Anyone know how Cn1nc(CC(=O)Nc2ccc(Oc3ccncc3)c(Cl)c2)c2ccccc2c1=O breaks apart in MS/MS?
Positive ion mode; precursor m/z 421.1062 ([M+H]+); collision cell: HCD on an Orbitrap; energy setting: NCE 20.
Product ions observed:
strong (>30%): 421.1062
medium (5-30%): 247.0270
weak (<5%): 221.0479
